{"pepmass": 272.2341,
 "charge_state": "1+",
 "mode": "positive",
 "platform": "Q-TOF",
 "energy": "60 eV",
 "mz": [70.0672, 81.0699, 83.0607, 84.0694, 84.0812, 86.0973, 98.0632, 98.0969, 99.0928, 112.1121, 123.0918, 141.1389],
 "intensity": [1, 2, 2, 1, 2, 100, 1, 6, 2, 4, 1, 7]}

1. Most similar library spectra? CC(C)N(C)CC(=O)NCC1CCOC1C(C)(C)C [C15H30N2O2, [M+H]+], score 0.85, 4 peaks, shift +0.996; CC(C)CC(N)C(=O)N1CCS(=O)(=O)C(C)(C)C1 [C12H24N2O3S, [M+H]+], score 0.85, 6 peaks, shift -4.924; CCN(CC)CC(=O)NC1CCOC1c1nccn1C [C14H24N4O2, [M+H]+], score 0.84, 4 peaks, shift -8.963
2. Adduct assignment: [M+H]+
3. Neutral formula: C14H29N3O2
4. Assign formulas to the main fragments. 141.1389 C8H17N2+; 112.1121 C7H14N+; 98.0969 C6H12N+; 86.0973 C5H12N+
5. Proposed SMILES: CC(C)N(C)CC(=O)N1CCN(CC(C)(C)O)CC1
